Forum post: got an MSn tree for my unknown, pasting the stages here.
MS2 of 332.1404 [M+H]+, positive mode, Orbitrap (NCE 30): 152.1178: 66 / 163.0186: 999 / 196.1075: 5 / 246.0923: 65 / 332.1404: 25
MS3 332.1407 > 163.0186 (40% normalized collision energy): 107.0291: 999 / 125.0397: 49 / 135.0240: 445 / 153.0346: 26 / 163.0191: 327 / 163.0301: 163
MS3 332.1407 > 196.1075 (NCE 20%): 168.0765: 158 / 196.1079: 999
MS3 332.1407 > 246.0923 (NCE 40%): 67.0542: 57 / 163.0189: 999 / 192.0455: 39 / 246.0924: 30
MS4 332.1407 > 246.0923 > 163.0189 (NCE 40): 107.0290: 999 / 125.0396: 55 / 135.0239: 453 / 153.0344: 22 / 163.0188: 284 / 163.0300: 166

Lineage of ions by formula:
C17H19FN3O3+ -(C8H15N3O)-> C9H4FO2+
C17H19FN3O3+ -(C8H5FO)-> C9H14N3O2+
C17H19FN3O3+ -(C3H6N2O)-> C14H13FNO2+ -(C5H9N)-> C9H4FO2+
FORMULA	C17H18FN3O3
SMILES	O=C(c1cc(F)cc2ccoc12)N1CCC(N2CCNC2=O)CC1
